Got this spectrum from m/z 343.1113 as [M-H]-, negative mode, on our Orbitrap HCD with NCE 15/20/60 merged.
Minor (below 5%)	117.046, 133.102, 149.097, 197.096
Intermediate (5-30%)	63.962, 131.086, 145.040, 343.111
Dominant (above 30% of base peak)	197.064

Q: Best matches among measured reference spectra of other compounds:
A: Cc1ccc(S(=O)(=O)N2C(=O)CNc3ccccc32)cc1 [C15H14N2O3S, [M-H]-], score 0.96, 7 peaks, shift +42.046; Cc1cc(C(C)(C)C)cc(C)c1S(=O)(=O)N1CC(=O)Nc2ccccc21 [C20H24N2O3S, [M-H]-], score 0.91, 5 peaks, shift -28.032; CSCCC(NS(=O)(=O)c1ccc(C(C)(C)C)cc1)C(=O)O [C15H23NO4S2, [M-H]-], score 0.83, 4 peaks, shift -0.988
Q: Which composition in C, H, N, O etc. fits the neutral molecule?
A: C18H20N2O3S
Q: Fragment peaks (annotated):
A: 197.064 C10H13O2S-; 145.040 C8H5N2O-; 131.086 C10H11-; 63.962 O2S-
Q: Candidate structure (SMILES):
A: CCC(C)c1ccc(S(=O)(=O)N2CC(=O)Nc3ccccc32)cc1
